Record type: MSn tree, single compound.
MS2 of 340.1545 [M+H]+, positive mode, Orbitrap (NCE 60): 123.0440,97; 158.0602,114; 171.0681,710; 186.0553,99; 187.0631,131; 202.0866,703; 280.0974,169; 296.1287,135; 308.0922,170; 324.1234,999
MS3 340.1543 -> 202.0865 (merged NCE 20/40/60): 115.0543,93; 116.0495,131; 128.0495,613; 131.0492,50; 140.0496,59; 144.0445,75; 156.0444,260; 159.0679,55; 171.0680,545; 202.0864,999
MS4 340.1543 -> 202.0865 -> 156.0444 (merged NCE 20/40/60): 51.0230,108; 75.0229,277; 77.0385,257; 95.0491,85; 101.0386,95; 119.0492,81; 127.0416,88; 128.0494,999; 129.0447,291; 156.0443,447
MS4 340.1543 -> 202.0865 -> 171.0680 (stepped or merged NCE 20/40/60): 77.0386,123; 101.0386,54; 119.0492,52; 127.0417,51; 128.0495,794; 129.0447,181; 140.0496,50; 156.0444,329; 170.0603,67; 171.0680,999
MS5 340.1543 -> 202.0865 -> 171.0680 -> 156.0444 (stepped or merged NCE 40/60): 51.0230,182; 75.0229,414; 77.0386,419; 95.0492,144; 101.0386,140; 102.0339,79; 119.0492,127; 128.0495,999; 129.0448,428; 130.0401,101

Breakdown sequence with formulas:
C20H22NO4+ -(C8H10O2)-> C12H12NO2+ -(C2H6O)-> C10H6NO+
C20H22NO4+ -(C8H10O2)-> C12H12NO2+ -(CH3O)-> C11H9NO+ -(CH3)-> C10H6NO+
FORMULA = C20H21NO4
SMILES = COc1ccc(Cc2nccc3cc(OC)c(OC)cc23)cc1OC
NAME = papaverine
REPORTED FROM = Papaver somniferum, Papaver triniifolium, Papaver armeniacum, among others
